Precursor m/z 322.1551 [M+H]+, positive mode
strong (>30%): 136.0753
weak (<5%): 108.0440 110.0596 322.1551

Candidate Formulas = C19H19N3O2 (+0.3 ppm), C11H21ClFN7O (-0.6 ppm), C16H20FN3O3 (-3.3 ppm); 17 CHNOPSFCl formulas within 5 ppm
Formula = C19H19N3O2
Precursor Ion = C19H20N3O2+
Fragments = 136.0753 C8H10NO+; 108.0440 C6H6NO+
Smiles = CCOc1ncccc1CN(C)C(=O)c1ccc2ccccc2n1
Name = N-[(2-ETHOXYPYRIDIN-3-YL)METHYL]-N-METHYLQUINOLINE-2-CARBOXAMIDE
Instrument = Orbitrap ID-X
Collision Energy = NCE 15
